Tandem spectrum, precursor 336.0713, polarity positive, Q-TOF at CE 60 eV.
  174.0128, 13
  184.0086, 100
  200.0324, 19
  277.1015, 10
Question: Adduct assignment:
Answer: [M+H]+
Question: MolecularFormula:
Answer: C13H15F2NO5S
Question: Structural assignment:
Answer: N1(S(=O)(=O)c2cc(C)c(F)cc2F)CCOCC1CC(=O)O
